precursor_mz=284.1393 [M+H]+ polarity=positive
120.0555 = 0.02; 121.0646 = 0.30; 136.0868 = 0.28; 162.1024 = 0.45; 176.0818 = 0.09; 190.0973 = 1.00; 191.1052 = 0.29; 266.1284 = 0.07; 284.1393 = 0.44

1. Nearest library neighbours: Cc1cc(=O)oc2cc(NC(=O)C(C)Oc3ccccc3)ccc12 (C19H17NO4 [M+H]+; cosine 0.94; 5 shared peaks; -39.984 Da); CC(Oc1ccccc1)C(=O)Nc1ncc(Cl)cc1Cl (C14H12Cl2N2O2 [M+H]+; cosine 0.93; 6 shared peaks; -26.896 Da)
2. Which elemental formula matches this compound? C16H17N3O2
3. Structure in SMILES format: CC(Oc1ccccc1)C(=O)Nc1nccnc1C1CC1
4. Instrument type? Orbitrap ID-X
5. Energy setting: 20% (normalized)
